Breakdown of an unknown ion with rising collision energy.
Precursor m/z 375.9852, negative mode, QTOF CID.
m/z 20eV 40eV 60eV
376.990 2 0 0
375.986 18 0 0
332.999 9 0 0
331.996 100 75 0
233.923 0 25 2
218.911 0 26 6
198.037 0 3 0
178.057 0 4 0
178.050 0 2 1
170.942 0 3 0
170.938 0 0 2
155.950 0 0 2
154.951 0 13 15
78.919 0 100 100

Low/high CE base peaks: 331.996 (C12H15BrNO3S-) / 78.919 (Br-).
What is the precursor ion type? [M-H]-
Main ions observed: 331.996 C12H15BrNO3S-, 233.923 C6H5BrNO2S-, 218.911 C6H4BrO2S-, 154.951 C6H4Br-, 78.919 Br-
Chemical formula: C13H16BrNO5S
Molecular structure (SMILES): O=C(O)c1ccc(S(=O)(=O)NCC2CCCOC2)c(Br)c1
Any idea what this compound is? 3-bromo-4-{[(oxan-3-yl)methyl]sulfamoyl}benzoic acid
